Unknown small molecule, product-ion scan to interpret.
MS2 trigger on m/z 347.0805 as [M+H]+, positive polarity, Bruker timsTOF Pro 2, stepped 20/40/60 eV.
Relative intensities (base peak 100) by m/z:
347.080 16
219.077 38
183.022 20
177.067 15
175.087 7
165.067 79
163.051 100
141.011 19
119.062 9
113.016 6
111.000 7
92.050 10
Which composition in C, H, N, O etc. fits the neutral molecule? C17H15ClN2O4
Which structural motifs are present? amide; benzene ring; aryl chloride
Top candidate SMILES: c1cccc(Cl)c1OCCC(=O)Nc1ccc2c(c1)oc(=O)n2C
